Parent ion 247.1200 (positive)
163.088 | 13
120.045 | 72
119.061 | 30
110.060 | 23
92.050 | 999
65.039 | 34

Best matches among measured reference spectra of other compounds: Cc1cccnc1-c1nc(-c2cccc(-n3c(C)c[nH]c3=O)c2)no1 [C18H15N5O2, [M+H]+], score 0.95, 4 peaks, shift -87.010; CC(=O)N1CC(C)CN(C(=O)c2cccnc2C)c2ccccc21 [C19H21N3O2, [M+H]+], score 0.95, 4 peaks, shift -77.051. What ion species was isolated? [M+H]+. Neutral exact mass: 246.1117. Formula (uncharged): C12H14N4O2. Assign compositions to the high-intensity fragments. 120.045 C7H6NO+; 119.061 C7H7N2+; 92.050 C6H6N+. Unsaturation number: 8. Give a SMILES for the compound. Cc1cccc(C(=O)NC(C)c2nc(C)no2)n1. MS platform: Bruker timsTOF Pro 2. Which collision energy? 40 eV.
